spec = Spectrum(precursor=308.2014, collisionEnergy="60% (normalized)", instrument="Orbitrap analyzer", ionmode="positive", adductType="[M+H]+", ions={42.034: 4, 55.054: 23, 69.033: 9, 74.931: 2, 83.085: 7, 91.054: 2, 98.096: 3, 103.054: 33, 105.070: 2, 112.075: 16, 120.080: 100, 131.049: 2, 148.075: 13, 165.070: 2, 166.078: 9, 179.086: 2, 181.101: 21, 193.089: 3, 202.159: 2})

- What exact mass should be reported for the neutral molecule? 307.1936
- Formula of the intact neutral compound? C21H25NO
- Ring/double-bond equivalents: 10
- Translate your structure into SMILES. C1CCC(NC(=O)C(C)(c2ccccc2)c2ccccc2)CC1
